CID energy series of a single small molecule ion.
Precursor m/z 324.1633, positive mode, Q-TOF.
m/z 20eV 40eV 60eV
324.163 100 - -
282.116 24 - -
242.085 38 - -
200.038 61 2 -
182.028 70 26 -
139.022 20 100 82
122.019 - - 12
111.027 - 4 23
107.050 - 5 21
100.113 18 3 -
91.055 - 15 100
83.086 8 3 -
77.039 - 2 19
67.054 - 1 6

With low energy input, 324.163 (C17H26NO3S+) is the prominent product ion; with high energy input, 91.055 (C7H7+) is.
1. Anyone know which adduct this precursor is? [M+H]+
2. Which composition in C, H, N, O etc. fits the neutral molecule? C17H25NO3S
3. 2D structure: O=S(=O)(c1ccc(CC(=O)NCC2(C)CCC2)cc1)C(C)C
